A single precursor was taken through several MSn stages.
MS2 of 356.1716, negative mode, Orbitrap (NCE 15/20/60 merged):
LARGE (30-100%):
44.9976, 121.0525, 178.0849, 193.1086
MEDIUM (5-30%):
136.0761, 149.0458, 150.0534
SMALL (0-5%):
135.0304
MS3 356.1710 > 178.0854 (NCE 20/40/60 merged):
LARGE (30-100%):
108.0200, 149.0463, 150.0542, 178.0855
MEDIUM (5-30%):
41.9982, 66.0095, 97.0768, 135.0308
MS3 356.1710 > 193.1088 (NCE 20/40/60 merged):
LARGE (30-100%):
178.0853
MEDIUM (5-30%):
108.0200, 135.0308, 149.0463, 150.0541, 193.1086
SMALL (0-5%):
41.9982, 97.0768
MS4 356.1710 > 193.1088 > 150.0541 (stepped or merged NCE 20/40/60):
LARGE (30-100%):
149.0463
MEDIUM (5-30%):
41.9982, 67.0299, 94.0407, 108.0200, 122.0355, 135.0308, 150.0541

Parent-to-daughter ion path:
C18H22N5O3- -(C10H12NO2)-> C8H10N4O-
C18H22N5O3- -(C9H9NO2)-> C9H13N4O- -(C3H7)-> C6H6N4O-
Q: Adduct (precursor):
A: [M-H]-
Q: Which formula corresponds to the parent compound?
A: C18H23N5O3
Q: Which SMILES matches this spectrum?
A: c1c(OC)ccc(NC(=O)Nc2cnc(OC)nc2N2CCCC2)c1C
